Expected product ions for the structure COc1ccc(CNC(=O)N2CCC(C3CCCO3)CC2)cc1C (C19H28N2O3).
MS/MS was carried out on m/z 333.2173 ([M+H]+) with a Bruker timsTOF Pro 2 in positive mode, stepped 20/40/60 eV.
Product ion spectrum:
<5% | 119.050, 120.058, 211.145
5-30% | 91.055, 138.129, 156.139, 333.218
>30% | 135.081, 182.119
CCS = 187.5
